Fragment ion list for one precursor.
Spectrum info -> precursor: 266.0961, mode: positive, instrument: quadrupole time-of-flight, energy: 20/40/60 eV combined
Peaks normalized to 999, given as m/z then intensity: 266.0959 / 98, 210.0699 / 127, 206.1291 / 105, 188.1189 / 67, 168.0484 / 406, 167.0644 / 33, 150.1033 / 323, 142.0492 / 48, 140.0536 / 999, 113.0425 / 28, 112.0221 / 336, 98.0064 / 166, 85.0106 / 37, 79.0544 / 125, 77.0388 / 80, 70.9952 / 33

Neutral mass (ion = [M+H]+): 266.0961 - 1.0073 = 265.0888 Da.
Tolerance 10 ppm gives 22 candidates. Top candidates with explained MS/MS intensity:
C12H15N3O2S +1.2 ppm, 98%
C9H16FN3O3S -3.1 ppm, 90%
C7H16ClN7S +4.5 ppm, 76%
C10H20NO3PS -5.0 ppm, 76%
C11H20ClNO2S -5.7 ppm, 59%
The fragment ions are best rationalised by C12H15N3O2S (delta +1.2 ppm, RDBE 7).
Explained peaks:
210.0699 C9H12N3OS+, loss of C3H4O
168.0484 C8H10NOS+, loss of C4H6N2O
140.0536 C7H10NS+, loss of C5H6N2O2
112.0221 C5H6NS+, loss of C7H10N2O2
98.0064 C4H4NS+, loss of C8H12N2O2
Substructure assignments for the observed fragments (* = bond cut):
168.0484 *Cn1c2c(sc1=O)CCCC2
With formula C12H15N3O2S, the structure that explains the spectrum is CCc1nc(Cn2c3c(sc2=O)CCCC3)no1.
